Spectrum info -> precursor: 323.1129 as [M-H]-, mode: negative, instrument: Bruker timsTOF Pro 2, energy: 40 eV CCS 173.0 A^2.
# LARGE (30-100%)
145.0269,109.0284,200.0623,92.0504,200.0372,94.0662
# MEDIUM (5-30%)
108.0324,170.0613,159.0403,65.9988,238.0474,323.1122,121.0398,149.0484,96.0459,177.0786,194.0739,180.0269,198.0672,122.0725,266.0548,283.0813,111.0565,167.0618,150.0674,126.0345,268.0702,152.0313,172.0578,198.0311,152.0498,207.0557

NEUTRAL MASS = 324.1198
PRECURSOR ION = C15H14F3N4O-
FRAGMENTS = 170.0613 C11H8NO-, 159.0403 C8H6F3-, 145.0269 C7H4F3-
FORMULA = C15H15F3N4O
RDBE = 9
GROUPS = amide; benzene ring; trifluoromethyl
SMILES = Cc1n[nH]nc1C(=O)N(Cc1ccccc1C(F)(F)F)C1CC1
NAME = N-cyclopropyl-5-methyl-N-{[2-(trifluoromethyl)phenyl]methyl}-2H-1,2,3-triazole-4-carboxamide
